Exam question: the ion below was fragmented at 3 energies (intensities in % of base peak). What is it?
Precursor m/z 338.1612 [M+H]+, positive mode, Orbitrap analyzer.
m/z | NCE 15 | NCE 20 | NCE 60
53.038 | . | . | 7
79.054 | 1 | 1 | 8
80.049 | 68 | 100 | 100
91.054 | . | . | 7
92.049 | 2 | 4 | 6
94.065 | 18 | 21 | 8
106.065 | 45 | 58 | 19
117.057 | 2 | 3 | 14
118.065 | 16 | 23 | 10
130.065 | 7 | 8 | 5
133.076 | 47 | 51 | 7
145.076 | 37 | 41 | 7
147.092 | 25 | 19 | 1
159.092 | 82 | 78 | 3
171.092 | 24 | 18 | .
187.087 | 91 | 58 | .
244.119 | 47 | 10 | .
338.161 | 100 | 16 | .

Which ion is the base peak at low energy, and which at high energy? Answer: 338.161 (C18H20N5O2+) and 80.049 (C5H6N+), respectively.
{"fragments": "244.119 C12H14N5O+, 187.087 C11H11N2O+, 147.092 C9H11N2+, 145.076 C9H9N2+, 133.076 C8H9N2+, 80.049 C5H6N+", "formula": "C18H19N5O2", "smiles": "O=C(Cn1cccc1)N1CC(n2cc(COc3ccccc3)nn2)C1"}
